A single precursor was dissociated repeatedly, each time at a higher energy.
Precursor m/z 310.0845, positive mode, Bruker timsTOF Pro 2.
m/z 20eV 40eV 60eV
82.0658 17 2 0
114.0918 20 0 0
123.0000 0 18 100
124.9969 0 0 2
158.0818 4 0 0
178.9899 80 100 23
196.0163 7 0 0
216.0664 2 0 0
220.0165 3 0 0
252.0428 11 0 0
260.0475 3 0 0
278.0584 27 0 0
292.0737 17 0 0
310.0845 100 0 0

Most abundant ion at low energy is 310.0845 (C15H17ClNO4+); at high energy it is 123.0000 (C7H4Cl+).
Precursor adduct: [M+H]+. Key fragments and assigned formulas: 292.0737 C15H15ClNO3+; 278.0584 C14H13ClNO3+; 252.0428 C12H11ClNO3+; 178.9899 C9H4ClO2+; 123.0000 C7H4Cl+; 114.0918 C6H12NO+; 82.0658 C5H8N+. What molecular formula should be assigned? C15H16ClNO4. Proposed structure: C1(CO)CC(OC)CN1C(=O)c1oc2ccccc2c1Cl.
